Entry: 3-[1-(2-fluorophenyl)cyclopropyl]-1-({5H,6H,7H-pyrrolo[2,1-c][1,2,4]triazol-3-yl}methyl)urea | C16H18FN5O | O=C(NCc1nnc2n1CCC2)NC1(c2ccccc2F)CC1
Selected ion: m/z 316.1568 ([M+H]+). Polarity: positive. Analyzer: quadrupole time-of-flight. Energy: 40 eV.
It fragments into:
large, >30%:
122.0722; 165.0779 [C7H9N4O+]
medium, 5-30%:
110.0721; 139.0986; 135.0615 [C9H8F+]
small, <5%:
115.0549; 68.0500 [C4H6N+]
